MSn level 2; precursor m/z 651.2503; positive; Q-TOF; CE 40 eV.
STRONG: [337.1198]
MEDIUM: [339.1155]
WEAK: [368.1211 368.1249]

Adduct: [2M+Na]+
Formula: C14H22N2O4S
Precursor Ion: C28H44N4NaO8S2+
